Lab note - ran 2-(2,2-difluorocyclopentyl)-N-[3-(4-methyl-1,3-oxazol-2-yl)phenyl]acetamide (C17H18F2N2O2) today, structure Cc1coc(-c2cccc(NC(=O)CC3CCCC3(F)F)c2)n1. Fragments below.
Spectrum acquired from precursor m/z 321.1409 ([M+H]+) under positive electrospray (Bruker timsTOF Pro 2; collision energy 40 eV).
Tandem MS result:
- <79.0550, 20>
- <81.0707, 47> <C6H9+>
- <85.0456, 12> <C5H6F+>
- <158.0605, 72> <C10H8NO+>
- <173.0714, 90> <C10H9N2O+>
- <175.0871, 100> <C10H11N2O+>
- <201.0665, 66> <C11H9N2O2+>
- <301.1356, 22> <C17H18FN2O2+>
CCS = 178.7
